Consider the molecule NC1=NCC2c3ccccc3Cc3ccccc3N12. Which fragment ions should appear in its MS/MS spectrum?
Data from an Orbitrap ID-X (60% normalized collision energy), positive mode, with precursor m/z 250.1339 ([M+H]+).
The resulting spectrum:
large (>30%): 91.0541, 115.0541, 130.0650, 131.0602, 193.0885, 208.1120, 250.1335 | medium (5-30%): 106.0650
